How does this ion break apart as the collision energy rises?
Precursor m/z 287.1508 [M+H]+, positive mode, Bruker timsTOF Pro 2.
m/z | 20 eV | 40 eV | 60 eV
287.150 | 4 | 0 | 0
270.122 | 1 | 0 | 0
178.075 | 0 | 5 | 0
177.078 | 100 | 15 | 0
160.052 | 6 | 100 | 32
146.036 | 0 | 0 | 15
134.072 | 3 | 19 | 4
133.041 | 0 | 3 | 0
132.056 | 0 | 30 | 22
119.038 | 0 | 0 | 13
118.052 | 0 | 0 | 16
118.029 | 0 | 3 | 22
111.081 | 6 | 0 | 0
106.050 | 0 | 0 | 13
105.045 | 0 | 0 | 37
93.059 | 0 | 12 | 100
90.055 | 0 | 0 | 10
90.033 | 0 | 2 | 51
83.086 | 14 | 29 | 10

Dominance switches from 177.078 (C8H9N4O+) to 93.059 (C6H7N+) across the collision energy range.
Fragments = 177.078 C8H9N4O+; 160.052 C8H6N3O+; 134.072 C7H8N3+; 132.056 C7H6N3+; 119.038 C7H5NO+; 118.052 C7H6N2+; 118.029 C7H4NO+; 105.045 C6H5N2+
Formula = C15H18N4O2
Smiles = NC(=O)Nc1ccc(-c2noc(CC3CCCC3)n2)cc1
